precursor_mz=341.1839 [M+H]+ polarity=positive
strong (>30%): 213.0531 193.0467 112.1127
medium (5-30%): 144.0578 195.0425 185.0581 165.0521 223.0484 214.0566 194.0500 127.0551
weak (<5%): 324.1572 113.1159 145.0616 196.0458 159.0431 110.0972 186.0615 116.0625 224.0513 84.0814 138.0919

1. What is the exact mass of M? 340.1762
2. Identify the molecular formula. C18H23F3N2O
3. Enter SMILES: CC(N)C1CCCN(C(=O)C2CC2c2cccc(C(F)(F)F)c2)C1
4. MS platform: Bruker timsTOF Pro 2
5. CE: 40 eV
6. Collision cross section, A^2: 184.4
